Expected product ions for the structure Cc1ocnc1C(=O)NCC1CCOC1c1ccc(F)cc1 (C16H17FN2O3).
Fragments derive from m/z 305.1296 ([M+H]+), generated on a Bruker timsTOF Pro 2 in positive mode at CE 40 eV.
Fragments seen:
large, over 30% | 110.024 [C5H4NO2+]
medium, 5 to 30% | 139.050 [C6H7N2O2+], 146.053 [C10H7F+], 161.076 [C11H10F+]
small, up to 5% | 68.013 [C3H2NO+], 133.045 [C9H6F+]
Ion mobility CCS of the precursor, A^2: 167.4
